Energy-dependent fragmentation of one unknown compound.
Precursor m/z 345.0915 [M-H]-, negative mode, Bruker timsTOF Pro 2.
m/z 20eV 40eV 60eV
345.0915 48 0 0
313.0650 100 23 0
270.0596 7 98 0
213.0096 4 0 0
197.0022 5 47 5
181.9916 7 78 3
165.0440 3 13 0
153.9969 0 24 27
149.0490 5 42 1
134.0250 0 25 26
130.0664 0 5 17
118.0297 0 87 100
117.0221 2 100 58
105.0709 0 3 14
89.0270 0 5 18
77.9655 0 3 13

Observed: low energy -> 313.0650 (C16H13N2O3S-) base peak; high energy -> 118.0297 (C7H4NO-) base peak.
Give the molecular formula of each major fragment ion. 313.0650 C16H13N2O3S-, 270.0596 C15H12NO2S-, 197.0022 C7H5N2O3S-, 181.9916 C7H4NO3S-, 153.9969 C6H4NO2S-, 149.0490 C8H7NO2-, 134.0250 C7H4NO2-, 130.0664 C9H8N-
Best-fit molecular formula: C17H18N2O4S
Translate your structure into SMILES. C1(CNS(=O)(=O)c2ccc(NC(=O)OC)cc2)Cc2ccccc21
